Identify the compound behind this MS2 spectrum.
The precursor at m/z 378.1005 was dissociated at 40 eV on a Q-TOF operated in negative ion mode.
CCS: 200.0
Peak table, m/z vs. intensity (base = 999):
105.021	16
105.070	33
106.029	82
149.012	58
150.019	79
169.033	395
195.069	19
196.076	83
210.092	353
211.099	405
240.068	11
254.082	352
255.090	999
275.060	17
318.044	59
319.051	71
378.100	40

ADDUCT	[M-H]-
NEUTRAL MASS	379.1090
PRECURSOR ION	C18H20NO6S-
FRAGMENTS	169.033 C8H9O2S-, 150.019 C7H4NO3-, 106.029 C6H4NO-
FORMULA	C18H21NO6S
RDBE	9
GROUPS	carboxylic acid; alcohol; aniline nitrogen; sulfonamide; benzene ring
SMILES	c1cc(S(=O)(=O)Nc2ccc(C(=O)O)cc2OCCCO)ccc1CC
